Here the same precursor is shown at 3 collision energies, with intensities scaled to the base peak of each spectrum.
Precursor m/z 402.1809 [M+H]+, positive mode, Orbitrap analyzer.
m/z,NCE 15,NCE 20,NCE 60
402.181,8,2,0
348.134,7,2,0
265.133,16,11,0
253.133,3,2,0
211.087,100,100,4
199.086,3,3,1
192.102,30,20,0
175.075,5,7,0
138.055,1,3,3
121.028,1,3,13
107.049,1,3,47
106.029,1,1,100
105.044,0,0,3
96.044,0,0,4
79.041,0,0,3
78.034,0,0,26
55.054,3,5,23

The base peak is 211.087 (C13H11N2O+) when the collision energy is low and 106.029 (C6H4NO+) when it is high.
FRAGMENTS	265.133 C17H17N2O+, 211.087 C13H11N2O+, 192.102 C11H14NO2+, 121.028 C7H5O2+, 107.049 C7H7O+, 106.029 C6H4NO+, 78.034 C5H4N+, 55.054 C4H7+
FORMULA	C24H23N3O3
SMILES	O=C(Nc1ccc(CNC(=O)c2ccccc2OCC2CC2)cc1)c1ccncc1
